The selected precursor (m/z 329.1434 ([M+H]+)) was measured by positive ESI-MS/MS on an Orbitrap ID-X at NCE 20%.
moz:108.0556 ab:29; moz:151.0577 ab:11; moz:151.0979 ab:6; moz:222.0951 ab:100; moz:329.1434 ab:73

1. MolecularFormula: C17H20N4OS
2. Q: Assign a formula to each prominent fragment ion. 222.0951 C12H16NOS+, 151.0577 C9H11S+, 108.0556 C5H6N3+
3. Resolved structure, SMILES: O=C(NCCn1ccn2nccc12)C1(c2cccs2)CCCC1
